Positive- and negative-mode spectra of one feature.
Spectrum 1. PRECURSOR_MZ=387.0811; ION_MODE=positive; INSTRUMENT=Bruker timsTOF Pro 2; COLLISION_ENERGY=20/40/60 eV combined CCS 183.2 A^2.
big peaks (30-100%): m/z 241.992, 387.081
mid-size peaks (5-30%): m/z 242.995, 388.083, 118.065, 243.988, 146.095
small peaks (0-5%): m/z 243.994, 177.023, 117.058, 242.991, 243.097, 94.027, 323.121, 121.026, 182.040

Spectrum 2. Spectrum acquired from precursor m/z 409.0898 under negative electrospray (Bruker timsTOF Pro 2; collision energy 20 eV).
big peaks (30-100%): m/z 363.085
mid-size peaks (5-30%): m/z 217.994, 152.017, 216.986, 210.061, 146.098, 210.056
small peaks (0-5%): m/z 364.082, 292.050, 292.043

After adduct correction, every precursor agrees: 364.0919 from 387.0811 as [M+Na]+, 364.0916 from 409.0898 as [M+HCOO]-.
FORMULA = C17H20N2O3S2
FRAGMENTS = from the [M+HCOO]- precursor, 363.085 C17H19N2O3S2-; 217.994 C7H8NO3S2-; 210.061 C10H12NO2S-; 152.017 C7H6NOS-; 146.098 C10H12N-
SMILES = C(C)(=O)NCc1ccc(S(=O)(=O)N2CCc3cccc(CC)c32)s1
